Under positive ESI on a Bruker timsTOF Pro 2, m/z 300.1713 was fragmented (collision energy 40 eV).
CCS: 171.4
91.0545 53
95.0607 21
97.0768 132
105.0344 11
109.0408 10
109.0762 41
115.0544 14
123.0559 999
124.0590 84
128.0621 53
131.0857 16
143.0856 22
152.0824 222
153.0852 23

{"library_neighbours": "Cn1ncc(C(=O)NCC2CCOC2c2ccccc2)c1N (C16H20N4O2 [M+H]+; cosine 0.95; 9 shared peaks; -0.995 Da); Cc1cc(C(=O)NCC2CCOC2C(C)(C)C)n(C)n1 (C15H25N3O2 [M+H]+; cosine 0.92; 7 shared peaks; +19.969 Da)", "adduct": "[M+H]+", "candidate_formulas": "C12H24F3N3S (-0.9 ppm), C17H21N3O2 (+2.2 ppm), C12H22ClN7 (+5.0 ppm); 22 CHNOPSFCl formulas within 10 ppm", "formula": "C17H21N3O2", "fragments": "152.0824 C7H10N3O+, 128.0621 C10H8+, 123.0559 C6H7N2O+, 97.0768 C5H9N2+, 91.0545 C7H7+", "smiles": "Cc1cc(C(=O)NCC2CCOC2c2ccccc2)n(C)n1", "name": "1,3-dimethyl-N-{[(2R,3S)-2-phenyloxolan-3-yl]methyl}-1H-pyrazole-5-carboxamide"}
